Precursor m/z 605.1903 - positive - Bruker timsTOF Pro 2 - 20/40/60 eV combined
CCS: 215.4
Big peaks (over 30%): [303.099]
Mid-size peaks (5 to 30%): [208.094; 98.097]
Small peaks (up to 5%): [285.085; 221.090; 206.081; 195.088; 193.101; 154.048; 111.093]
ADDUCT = [2M+H]+
FORMULA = C10H17F3N2O3S
SMILES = CS(=O)(=O)NCC1CCCN(C(=O)CC(F)(F)F)C1
